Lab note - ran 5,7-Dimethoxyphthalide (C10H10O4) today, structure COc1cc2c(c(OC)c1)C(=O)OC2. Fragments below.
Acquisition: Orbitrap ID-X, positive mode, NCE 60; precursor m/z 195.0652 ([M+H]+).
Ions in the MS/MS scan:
30-100%: m/z 151.039 [C8H7O3+]; 109.064 [C7H9O+]; 95.049 [C6H7O+]; 94.041 [C6H6O+]; 79.054 [C6H7+]
5-30%: m/z 91.054 [C7H7+]; 81.069; 77.038 [C6H5+]; 66.046; 65.038; 53.038
